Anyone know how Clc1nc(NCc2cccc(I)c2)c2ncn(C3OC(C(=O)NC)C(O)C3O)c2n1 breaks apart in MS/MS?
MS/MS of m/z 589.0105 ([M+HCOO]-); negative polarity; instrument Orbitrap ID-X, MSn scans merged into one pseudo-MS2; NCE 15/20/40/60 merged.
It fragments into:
126.9045 = 0.50 [I-]
131.0232 = 0.62 [C5HN5-]
132.0311 = 0.13 [C5H2N5-]
167.0000 = 0.10
320.9629 = 0.03
347.9737 = 0.04
383.9501 = 0.07
543.0032 = 1.00 [C18H17ClIN6O4-]
